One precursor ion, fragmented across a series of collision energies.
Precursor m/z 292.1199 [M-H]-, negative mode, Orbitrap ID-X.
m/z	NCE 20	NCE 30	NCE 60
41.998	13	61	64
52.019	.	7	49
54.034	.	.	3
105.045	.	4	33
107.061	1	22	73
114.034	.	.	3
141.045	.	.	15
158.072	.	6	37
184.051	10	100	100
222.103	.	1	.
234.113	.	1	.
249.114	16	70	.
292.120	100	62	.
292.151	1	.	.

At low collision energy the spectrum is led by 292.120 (C16H14N5O-); at high energy, 184.051 (C10H6N3O-) takes over.
Q: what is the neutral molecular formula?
C16H15N5O
Resolved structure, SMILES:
c1(-c2cccc(NC(=O)c3n[nH]c4c3CCC4)c2)ccn[nH]1
